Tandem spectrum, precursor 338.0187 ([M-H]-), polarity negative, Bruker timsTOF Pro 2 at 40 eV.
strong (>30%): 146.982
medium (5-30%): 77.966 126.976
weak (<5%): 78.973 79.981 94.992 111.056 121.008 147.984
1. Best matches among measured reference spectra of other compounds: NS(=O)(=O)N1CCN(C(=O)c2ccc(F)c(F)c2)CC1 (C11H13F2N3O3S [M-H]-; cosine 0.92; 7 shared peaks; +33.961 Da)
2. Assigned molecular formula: C11H12ClF2N3O3S
3. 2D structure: NS(=O)(=O)N1CCN(C(=O)c2cc(F)c(Cl)cc2F)CC1
4. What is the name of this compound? 4-(4-chloro-2,5-difluorobenzoyl)piperazine-1-sulfonamide
